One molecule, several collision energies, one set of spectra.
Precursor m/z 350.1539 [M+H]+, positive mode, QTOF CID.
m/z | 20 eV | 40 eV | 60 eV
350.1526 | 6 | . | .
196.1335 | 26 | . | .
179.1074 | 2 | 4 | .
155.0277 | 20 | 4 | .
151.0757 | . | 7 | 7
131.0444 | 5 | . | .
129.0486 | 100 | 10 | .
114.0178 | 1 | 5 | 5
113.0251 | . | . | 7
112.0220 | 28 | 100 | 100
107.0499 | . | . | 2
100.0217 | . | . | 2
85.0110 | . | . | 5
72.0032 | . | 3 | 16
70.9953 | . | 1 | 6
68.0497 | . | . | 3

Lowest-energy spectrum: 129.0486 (C5H9N2S+) on top. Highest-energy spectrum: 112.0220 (C5H6NS+) on top.
1. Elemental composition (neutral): C17H23N3O3S
2. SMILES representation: COc1ccc(CCCNC(=O)NCc2nc(C)cs2)cc1OC
3. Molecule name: 1-[3-(3,4-dimethoxyphenyl)propyl]-3-[(4-methyl-1,3-thiazol-2-yl)methyl]urea
